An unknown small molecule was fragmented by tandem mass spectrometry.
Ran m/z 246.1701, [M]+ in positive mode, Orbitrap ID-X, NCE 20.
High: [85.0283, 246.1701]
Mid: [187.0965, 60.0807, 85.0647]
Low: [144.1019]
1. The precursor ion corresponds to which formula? C12H24NO4+
2. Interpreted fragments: 187.0965 C9H15O4+, 85.0647 C5H9O+, 85.0283 C4H5O2+, 60.0807 C3H10N+
3. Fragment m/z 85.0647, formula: C5H9O+
4. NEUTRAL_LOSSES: C3H9N (trimethylamine) to 187.0965
5. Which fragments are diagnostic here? 85.0283 = acylcarnitine marker, 60.0807 = protonated trimethylamine
6. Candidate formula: C12H24NO4+
7. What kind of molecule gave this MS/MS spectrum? Fatty acid esters
8. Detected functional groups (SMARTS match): carboxylic acid, ester, quaternary ammonium
9. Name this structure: Valerylcarnitine
10. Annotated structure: CCCCC(=O)OC(CC(=O)O)C[N+](C)(C)C
